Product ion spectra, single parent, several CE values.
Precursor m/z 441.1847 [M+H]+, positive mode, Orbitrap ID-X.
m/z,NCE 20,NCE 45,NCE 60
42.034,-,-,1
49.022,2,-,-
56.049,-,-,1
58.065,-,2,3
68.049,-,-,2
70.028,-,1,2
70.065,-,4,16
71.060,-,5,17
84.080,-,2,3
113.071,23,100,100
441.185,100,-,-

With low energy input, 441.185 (C24H27ClFN4O+) is the prominent product ion; with high energy input, 113.071 (C5H9N2O+) is.
1. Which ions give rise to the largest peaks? 113.071 C5H9N2O+, 71.060 C3H7N2+, 70.065 C4H8N+
2. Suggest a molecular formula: C24H26ClFN4O
3. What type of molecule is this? Substituted pyrroles
4. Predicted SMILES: O=C1NCCN1CCN1CCC(c2cn(-c3ccc(F)cc3)c3ccc(Cl)cc23)CC1
5. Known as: Sertindole
